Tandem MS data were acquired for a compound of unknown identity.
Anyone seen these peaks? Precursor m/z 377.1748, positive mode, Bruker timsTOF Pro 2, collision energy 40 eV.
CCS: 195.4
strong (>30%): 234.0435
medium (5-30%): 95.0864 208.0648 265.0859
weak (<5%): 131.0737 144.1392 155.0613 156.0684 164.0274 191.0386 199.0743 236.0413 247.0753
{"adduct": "[M+H]+", "precursor_ion": "C19H26ClN4O2+", "fragments": "265.0859 C12H14ClN4O+, 234.0435 C11H9ClN3O+, 208.0648 C10H11ClN3+", "formula": "C19H25ClN4O2", "rdbe": "9", "groups": "alcohol; urea; benzene ring; pyrazole; aryl chloride", "smiles": "Cc1cn(-c2ccccc2Cl)nc1NC(=O)N(C)C1CCC(CO)CC1"}
